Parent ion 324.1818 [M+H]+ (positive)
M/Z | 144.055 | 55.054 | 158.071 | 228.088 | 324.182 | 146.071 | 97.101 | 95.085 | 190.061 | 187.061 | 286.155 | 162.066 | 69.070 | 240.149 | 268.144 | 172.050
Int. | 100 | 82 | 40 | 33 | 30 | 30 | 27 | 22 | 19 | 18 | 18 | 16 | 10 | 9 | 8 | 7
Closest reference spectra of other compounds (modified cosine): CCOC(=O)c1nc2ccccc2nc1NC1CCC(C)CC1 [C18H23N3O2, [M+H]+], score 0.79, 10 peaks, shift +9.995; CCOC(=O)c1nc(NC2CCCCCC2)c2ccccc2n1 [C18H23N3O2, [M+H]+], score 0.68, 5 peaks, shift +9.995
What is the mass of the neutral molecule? 323.1746
Possible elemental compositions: C18H21N5O (-0.3 ppm), C14H26FNO6 (+0.3 ppm), C18H29NS2 (+1.2 ppm), C15H27F2NO2S (+4.5 ppm); 11 CHNOPSFCl formulas within 5 ppm
Formula: C18H21N5O
Identify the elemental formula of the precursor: C18H22N5O+
In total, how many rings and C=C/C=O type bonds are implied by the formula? 11
What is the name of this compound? N-(CYCLOHEXYLMETHYL)-4-(5-METHYL-1,3,4-OXADIAZOL-2-YL)PHTHALAZIN-1-AMINE
Best-matching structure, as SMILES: Cc1nnc(-c2nnc(NCC3CCCCC3)c3ccccc23)o1
Which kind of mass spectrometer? Orbitrap ID-X
Energy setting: NCE 45%
